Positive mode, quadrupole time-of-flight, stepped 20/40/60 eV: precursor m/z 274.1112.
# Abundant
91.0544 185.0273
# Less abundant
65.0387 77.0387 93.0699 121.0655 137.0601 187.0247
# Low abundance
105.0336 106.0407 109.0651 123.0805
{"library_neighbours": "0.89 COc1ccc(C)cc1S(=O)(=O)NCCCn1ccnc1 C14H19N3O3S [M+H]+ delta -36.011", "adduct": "[M+H]+", "formula": "C12H19NO4S", "fragments": "185.0273 C8H9O3S+, 121.0655 C8H9O+, 93.0699 C7H9+, 91.0544 C7H7+, 77.0387 C6H5+", "diagnostic_ions": "77.0387 = phenyl", "smiles": "CCC(CO)NS(=O)(=O)c1cc(C)ccc1OC"}
